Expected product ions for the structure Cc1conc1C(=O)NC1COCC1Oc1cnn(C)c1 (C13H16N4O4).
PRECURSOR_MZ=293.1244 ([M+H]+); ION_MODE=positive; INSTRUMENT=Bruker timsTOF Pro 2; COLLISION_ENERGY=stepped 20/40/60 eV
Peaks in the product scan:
99.056 = 135 <C4H7N2O+> / 110.024 = 653 <C5H4NO2+> / 111.056 = 429 <C5H7N2O+> / 137.071 = 164 <C7H9N2O+> / 139.087 = 166 <C7H11N2O+> / 149.071 = 327 <C8H9N2O+> / 167.082 = 999 <C8H11N2O2+> / 293.125 = 679 <C13H17N4O4+>
